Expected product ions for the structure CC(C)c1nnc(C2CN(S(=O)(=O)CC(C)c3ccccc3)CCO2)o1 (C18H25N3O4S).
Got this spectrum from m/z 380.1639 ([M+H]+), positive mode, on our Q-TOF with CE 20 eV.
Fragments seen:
high [above 30% of base peak]: [380.1651,198.1244]
mid [5-30%]: [119.0862,91.0547,316.2034]
